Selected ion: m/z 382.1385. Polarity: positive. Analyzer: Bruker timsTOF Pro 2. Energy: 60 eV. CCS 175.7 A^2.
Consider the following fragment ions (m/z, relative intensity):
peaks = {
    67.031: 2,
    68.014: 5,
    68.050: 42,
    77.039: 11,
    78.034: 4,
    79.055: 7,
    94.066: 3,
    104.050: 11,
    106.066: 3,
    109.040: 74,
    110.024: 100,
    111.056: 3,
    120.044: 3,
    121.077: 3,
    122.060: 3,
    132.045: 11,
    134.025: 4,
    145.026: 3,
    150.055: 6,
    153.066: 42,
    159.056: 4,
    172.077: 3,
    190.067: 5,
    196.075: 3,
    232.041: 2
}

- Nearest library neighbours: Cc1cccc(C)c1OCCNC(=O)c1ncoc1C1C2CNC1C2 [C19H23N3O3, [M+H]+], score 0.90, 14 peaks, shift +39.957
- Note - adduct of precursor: [M+H]+
- Mass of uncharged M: 381.1300
- Candidate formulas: C20H22ClF2NO2 (+1.3 ppm), C23H24ClNS (-1.5 ppm), C18H18F3N3O3 (+3.1 ppm), C16H15N9O3 (+3.8 ppm), C23H18F3NO (-7.4 ppm); 115 CHNOPSFCl formulas within 10 ppm
- What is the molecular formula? C18H18F3N3O3
- In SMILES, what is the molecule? O=C(NCCOc1ccc(C(F)(F)F)cc1)c1ncoc1C1C2CNC1C2
